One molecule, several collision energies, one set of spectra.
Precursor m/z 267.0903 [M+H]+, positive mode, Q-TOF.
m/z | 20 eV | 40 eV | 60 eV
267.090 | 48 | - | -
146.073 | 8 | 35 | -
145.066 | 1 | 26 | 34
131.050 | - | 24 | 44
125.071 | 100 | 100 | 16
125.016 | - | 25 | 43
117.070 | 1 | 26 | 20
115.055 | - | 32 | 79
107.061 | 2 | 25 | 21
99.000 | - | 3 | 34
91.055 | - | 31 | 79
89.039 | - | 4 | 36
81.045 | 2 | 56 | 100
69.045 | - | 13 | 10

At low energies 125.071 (C6H9N2O+) dominates the spectrum; 81.045 (C4H5N2+) does so at high energies.
1. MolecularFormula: C13H15ClN2O2
2. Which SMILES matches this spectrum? Cc1ccc(Cl)c(OCC(O)Cn2cccn2)c1
3. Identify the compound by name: 1-(2-chloro-5-methylphenoxy)-3-(1H-pyrazol-1-yl)propan-2-ol
